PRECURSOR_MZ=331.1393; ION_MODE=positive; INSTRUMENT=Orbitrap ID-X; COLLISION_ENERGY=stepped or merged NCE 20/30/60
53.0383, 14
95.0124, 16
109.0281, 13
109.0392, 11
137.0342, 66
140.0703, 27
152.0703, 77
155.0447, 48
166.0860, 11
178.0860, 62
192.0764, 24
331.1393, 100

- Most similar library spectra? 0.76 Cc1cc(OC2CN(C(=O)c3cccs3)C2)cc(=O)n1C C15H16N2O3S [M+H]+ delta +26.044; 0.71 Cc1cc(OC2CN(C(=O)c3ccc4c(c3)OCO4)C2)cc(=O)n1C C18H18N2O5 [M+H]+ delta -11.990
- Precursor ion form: [M+H]+
- Formula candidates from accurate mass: C13H24F2O5S (+2.3 ppm), C16H18N4O4 (-2.4 ppm), C16H24ClFN2S (-3.8 ppm); 26 CHNOPSFCl formulas within 5 ppm
- Deduce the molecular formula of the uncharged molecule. C16H18N4O4
- Index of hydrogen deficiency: 10
- Moieties: amide; pyridine
- Which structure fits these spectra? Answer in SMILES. c1cc(C(=O)N2CC(Oc3cc(C)n(C)c(=O)c3)C2)nn(C)c1=O
